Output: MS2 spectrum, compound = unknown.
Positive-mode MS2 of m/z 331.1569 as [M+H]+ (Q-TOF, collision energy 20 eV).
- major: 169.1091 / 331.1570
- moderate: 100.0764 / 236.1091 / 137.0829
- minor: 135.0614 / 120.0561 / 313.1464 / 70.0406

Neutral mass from [M+H]+: 331.1569 - 1.0073 = 330.1496 Da.
51 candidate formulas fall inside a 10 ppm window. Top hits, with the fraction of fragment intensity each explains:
C17H19FN4O2 +1.3 ppm, 100%
C14H20F2N4O3 -2.2 ppm, 100%
C10H16F2N10O +5.9 ppm, 100%
C12H22N6O3S +6.7 ppm, 100%
Candidates C17H19FN4O2 and C14H20F2N4O3 explain the spectrum equally; C17H19FN4O2 is correct (+1.3 ppm, RDBE 10).
What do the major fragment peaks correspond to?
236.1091 C13H15FNO2+, loss of C4H5N3
135.0614 C9H8F+, loss of C8H12N4O2
100.0764 C5H10NO+, loss of C12H10FN3O
Rough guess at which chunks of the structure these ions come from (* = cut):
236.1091 *C(CN(*)C(=O)CC=Cc1ccccc1F)OC
135.0614 *CC=Cc1ccccc1F
100.0764 *C1CC(OC)CN1*
The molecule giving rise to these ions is C1C(OC)CN(C(=O)CC=Cc2ccccc2F)C1c1ncn[nH]1 (C17H19FN4O2).
